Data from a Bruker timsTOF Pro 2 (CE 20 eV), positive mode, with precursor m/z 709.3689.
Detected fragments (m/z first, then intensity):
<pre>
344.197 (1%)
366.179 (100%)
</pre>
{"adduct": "[2M+Na]+", "formula": "C19H25N3O3"}
